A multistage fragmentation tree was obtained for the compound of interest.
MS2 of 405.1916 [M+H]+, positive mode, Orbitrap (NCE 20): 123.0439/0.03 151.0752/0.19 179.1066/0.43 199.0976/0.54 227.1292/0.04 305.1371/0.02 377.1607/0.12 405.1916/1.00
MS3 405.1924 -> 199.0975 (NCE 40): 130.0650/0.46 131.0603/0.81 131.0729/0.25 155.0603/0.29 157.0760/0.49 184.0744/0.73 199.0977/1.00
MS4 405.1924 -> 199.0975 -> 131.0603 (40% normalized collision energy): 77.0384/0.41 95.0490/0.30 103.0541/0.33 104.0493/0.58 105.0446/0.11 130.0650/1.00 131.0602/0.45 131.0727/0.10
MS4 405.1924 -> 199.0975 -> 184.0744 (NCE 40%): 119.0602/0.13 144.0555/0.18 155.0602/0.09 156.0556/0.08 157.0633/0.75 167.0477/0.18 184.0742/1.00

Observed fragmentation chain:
C23H25N4O3+ -(C12H14O3)-> C11H11N4+ -(C3H4N2)-> C8H7N2+
C23H25N4O3+ -(C12H14O3)-> C11H11N4+ -(CH3)-> C10H8N4+
formula	C23H24N4O3
name	5-[(3,4-DIETHOXYPHENYL)METHYL]-3-[3-(1-METHYL-1H-PYRAZOL-5-YL)PHENYL]-1,2,4-OXADIAZOLE
smiles	c1(-c2ccnn2C)cccc(-c2noc(Cc3ccc(OCC)c(OCC)c3)n2)c1
